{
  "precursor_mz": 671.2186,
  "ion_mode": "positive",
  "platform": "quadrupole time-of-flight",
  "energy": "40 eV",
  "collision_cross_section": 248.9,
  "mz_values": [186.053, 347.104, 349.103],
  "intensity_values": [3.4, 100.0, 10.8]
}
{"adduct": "[2M+Na]+", "formula": "C15H20N2O4S", "groups": "amide; sulfone; pyridine", "smiles": "CCc1nc(O)c(C(=O)N2CC(C3CS(=O)(=O)C3)C2)cc1C", "name": "3-[1-(6-ethyl-2-hydroxy-5-methylpyridine-3-carbonyl)azetidin-3-yl]-1lambda6-thietane-1,1-dione"}
